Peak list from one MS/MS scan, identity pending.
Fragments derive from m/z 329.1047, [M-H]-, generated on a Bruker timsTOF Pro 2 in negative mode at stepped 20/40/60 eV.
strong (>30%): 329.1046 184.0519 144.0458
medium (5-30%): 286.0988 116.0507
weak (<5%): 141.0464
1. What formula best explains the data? C19H14N4O2
2. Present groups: amide; benzene ring; pyridine; pyrazole
3. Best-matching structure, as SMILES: c1cccc2cc(C(=O)Nc3cccc(-c4ccn[nH]4)c3)[nH]c(=O)c12
